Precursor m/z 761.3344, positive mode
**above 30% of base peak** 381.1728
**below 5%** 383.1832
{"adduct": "[2M+H]+", "formula": "C24H20N4O", "fragments": "381.1728 C24H21N4O+", "instrument": "Bruker timsTOF Pro 2", "collision_energy": "20 eV", "ccs": "275.8"}
